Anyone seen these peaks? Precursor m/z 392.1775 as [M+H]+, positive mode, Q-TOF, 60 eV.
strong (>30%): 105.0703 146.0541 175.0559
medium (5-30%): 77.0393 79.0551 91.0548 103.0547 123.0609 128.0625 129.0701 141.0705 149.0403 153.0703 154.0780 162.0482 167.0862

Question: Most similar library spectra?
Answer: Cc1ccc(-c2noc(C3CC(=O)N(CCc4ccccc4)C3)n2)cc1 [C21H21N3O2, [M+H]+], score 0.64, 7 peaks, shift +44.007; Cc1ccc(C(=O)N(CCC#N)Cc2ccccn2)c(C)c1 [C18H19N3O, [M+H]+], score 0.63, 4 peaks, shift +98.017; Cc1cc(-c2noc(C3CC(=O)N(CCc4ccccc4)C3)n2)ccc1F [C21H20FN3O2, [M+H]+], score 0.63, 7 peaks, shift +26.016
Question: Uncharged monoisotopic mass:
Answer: 391.1696
Question: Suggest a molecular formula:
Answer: C23H22FN3O2
Question: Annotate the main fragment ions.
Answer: 175.0559 C11H8FO+, 146.0541 C10H7F+, 105.0703 C8H9+, 103.0547 C8H7+, 91.0548 C7H7+
Question: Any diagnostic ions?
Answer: 91.0548 = benzyl/tropylium
Question: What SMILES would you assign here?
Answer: O=C(NCc1cccc(Cn2ccnc2)c1)C1CC12CCOc1ccc(F)cc12
